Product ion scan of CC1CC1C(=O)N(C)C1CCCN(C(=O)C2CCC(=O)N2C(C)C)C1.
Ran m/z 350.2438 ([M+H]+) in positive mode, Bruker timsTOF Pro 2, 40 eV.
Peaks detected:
+++ (above 30% of base peak): 84.044 [C4H6NO+] 126.092 [C7H12NO+]. ++ (5-30%): 83.049 [C5H7O+] 84.081 [C5H10N+] 115.123 [C6H15N2+] 197.165 [C11H21N2O+] 226.155 [C11H20N3O2+] 268.202 [C14H26N3O2+].
Collision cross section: 187.8
